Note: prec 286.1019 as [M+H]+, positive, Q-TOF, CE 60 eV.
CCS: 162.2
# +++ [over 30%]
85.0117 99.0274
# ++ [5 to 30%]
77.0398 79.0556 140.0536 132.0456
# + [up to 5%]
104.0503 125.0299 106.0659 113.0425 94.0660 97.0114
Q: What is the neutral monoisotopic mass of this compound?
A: 285.0936
Q: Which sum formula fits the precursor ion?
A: C15H16N3OS+
Q: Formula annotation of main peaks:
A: 140.0536 C7H10NS+; 125.0299 C6H7NS+; 77.0398 C6H5+
Q: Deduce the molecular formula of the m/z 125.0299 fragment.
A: C6H7NS+
Q: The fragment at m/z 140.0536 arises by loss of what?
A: C8H6N2O
Q: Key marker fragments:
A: 77.0398 = phenyl
Q: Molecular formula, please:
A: C15H15N3OS
Q: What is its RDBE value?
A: 10
Q: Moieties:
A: benzene ring; thiazole
Q: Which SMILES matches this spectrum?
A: CC(C)c1csc(Cn2ncc3ccccc3c2=O)n1
